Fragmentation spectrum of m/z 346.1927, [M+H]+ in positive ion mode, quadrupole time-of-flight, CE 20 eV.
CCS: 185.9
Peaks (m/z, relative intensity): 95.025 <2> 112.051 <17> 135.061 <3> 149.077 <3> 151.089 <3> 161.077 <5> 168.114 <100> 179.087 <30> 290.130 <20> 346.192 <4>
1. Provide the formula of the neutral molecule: C19H24FN3O2
2. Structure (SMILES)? Fc1cccc(C2(NC(=O)c3cnn(C(C)(C)C)c3)CCOCC2)c1
